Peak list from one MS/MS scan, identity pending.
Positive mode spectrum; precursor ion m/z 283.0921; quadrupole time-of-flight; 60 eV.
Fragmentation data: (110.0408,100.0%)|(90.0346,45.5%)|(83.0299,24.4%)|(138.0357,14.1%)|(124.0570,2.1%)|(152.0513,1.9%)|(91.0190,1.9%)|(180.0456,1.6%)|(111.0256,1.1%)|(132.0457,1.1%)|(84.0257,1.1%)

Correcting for [M+H]+, the parent compound comes out at 283.0921 - 1.0073 = 282.0848 Da.
Taking C13H15FN2O2S from the 36 candidates at 10 ppm (+3.5 ppm error, RDBE 7).
Breaking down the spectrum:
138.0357 C7H5FNO+, loss of C6H11NOS
110.0408 C6H5FN+, loss of C7H11NO2S
Fragmentation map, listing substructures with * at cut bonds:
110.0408 *Nc1cc(*)ccc1F
The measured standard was N-[2-fluoro-5-(thiomorpholine-4-carbonyl)phenyl]acetamide (C13H15FN2O2S), SMILES c1(C(=O)N2CCSCC2)ccc(F)c(NC(C)=O)c1.
